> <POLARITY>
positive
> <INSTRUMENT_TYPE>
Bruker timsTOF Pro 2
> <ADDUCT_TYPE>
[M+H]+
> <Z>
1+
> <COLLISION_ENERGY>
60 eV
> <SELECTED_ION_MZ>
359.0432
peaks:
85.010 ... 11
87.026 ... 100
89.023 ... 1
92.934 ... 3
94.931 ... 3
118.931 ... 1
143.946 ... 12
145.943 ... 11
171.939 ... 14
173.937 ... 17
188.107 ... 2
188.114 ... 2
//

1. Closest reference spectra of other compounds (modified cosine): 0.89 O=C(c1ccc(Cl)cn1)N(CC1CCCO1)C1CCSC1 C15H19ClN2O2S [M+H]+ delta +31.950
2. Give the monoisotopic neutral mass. 358.0351
3. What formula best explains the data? C14H19BrN2O2S
4. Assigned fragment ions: 171.939 C5H3BrNO+, 143.946 C4H3BrN+, 87.026 C4H7S+
5. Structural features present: amide; thioether; aryl bromide
6. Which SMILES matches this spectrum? O=C(c1cc(Br)c[nH]1)N(CC1CCCO1)C1CCSC1
